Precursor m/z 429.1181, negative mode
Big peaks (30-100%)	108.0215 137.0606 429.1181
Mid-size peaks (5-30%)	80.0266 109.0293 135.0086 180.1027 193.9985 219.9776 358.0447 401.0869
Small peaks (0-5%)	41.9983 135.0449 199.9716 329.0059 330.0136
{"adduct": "[M-H]-", "candidate_formulas": "C18H33Cl2O3PS (-2.6 ppm), C20H22ClF3N2O3 (-4.0 ppm), C14H28ClF4N2O2PS (+4.7 ppm); 126 CHNOPSFCl formulas within 5 ppm", "formula": "C20H22ClF3N2O3", "groups": "amide; tertiary amine; benzene ring; trifluoromethyl; aryl chloride", "smiles": "CCOc1cccc(OCCN(C)C)c1C(=O)Nc1ccc(Cl)c(C(F)(F)F)c1", "instrument": "Orbitrap ID-X, MSn scans merged into one pseudo-MS2", "collision_energy": "merged NCE 20/30/40/60"}
